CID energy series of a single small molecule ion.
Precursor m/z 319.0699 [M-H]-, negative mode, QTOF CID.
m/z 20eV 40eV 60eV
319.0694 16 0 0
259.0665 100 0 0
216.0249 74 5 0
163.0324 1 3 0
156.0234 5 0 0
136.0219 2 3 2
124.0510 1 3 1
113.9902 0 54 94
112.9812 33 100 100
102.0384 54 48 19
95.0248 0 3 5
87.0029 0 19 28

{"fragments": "259.0665 C12H11N4OS-, 216.0249 C10H6N3OS-, 113.9902 C3H2N2OS-, 102.0384 C4H8NS-, 87.0029 C2H3N2S-", "formula": "C14H16N4OS2", "smiles": "O=C(NCc1nnc(-c2ccccc2)s1)N1CCSCC1", "name": "N-[(5-phenyl-1,3,4-thiadiazol-2-yl)methyl]thiomorpholine-4-carboxamide"}
